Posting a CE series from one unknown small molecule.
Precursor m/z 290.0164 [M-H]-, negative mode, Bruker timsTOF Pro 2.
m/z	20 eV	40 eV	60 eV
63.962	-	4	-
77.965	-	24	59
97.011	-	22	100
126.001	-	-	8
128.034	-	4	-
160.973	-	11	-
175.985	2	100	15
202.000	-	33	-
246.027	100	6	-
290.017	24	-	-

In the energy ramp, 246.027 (C9H12NO3S2-) starts as the base peak and 97.011 (C5H5S-) ends as it.
Based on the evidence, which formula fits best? C10H13NO5S2. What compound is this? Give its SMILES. Cc1csc(S(=O)(=O)N2CCOC(C(=O)O)C2)c1.
